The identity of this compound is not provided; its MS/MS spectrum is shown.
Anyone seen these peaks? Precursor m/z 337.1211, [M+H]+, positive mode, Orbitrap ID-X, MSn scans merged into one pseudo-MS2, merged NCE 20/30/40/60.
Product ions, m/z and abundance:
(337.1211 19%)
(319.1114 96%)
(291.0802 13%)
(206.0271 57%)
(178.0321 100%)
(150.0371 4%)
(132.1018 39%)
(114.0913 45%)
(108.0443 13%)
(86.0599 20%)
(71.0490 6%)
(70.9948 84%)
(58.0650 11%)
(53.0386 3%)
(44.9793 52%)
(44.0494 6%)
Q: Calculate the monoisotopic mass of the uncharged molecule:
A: 336.1144
Q: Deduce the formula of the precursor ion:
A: C16H21N2O4S+
Q: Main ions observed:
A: 319.1114 C16H19N2O3S+, 291.0802 C14H15N2O3S+, 206.0271 C10H8NO2S+, 178.0321 C9H8NOS+, 132.1018 C6H14NO2+, 114.0913 C6H12NO+, 108.0443 C6H6NO+, 86.0599 C4H8NO+
Q: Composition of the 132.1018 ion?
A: C6H14NO2+
Q: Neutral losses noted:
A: H2O (water) to 319.1114
Q: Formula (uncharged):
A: C16H20N2O4S
Q: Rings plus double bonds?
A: 8
Q: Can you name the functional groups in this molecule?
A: amide, alcohol, morpholine, furan, thiazole
Q: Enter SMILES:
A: Cc1ccc(-c2nc(CC(=O)N3CCOCC3CCO)cs2)o1
